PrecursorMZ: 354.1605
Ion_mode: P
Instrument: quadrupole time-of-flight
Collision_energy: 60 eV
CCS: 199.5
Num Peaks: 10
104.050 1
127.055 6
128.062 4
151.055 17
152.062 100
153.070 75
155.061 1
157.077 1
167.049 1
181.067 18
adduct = [M+H]+
neutral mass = 353.1528
precursor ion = C23H20N3O+
fragments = 181.067 C13H9O+, 153.070 C12H9+, 152.062 C12H8+, 151.055 C12H7+
formula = C23H19N3O
rdbe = 16
groups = amide; benzene ring; pyrazole
name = N-(3-methyl-5-phenyl-1H-pyrazol-4-yl)-[1,1'-biphenyl]-4-carboxamide
smiles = c1cc(C(=O)Nc2c(C)n[nH]c2-c2ccccc2)ccc1-c1ccccc1
